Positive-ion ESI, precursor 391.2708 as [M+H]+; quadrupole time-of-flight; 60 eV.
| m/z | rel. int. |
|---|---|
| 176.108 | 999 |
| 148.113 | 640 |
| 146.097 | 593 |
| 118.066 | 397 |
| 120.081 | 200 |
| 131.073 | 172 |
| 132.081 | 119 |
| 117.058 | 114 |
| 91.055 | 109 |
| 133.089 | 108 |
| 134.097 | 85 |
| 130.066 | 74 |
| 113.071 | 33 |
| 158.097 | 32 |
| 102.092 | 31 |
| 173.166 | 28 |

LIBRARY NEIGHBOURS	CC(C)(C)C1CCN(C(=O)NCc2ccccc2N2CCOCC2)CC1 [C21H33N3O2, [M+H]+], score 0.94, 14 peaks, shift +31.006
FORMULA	C21H34N4O3
FRAGMENTS	176.108 C11H14NO+; 148.113 C10H14N+; 146.097 C10H12N+; 132.081 C9H10N+; 131.073 C9H9N+; 120.081 C8H10N+; 118.066 C8H8N+; 117.058 C8H7N+
GROUPS	methoxy, tertiary amine, aniline nitrogen, urea, benzene ring, piperazine, morpholine
SMILES	CCC1CN(C(=O)NCc2ccccc2N2CCOCC2)CCN1CCOC
NAME	3-ethyl-4-(2-methoxyethyl)-N-{[2-(morpholin-4-yl)phenyl]methyl}piperazine-1-carboxamide
